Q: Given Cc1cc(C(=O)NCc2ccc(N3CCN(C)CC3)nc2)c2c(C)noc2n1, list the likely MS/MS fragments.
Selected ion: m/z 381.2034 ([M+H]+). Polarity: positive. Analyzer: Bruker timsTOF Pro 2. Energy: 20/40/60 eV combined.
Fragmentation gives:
strong (>30%): 133.0767 324.1455 381.2036
medium (5-30%): 106.0655 148.0883 176.0825 190.1344
weak (<5%): 106.0290 121.0764 132.0684 175.0506 350.1609
